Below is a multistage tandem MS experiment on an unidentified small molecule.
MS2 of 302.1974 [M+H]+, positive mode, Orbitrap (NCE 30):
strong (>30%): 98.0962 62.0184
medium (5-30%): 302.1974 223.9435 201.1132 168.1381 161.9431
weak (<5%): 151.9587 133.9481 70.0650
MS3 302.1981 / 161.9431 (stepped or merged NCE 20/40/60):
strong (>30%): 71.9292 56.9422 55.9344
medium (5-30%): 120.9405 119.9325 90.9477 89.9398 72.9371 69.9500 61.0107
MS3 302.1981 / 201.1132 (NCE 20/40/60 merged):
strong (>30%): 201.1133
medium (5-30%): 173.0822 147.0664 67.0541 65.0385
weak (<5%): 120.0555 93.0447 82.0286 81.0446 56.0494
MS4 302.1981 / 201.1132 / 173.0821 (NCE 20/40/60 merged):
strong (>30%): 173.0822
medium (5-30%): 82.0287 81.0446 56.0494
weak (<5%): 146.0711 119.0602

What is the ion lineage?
C16H24N5O+, minus C5H11NO gives C11H13N4+, minus C2H4 gives C9H9N4+
- State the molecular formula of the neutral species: C16H23N5O
- SMILES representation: c1cc2c(NC3CCN(CC4CCOC4)CC3)ncnn2c1
